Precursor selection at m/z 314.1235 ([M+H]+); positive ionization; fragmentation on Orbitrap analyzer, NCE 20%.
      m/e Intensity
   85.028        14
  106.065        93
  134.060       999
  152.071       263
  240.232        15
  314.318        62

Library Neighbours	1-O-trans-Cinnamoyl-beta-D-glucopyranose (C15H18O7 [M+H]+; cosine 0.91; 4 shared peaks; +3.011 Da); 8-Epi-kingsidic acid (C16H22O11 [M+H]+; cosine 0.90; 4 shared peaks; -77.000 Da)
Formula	C14H19NO7
Class	Fatty Acyls / Fatty acyl glycosides
Smiles	NC(=O)C(OC1OC(CO)C(O)C(O)C1O)c1ccccc1
Name	(2R)-2-phenyl-2-[(2S,3R,4S,5S,6R)-3,4,5-trihydroxy-6-(hydroxymethyl)oxan-2-yl]oxyacetamide
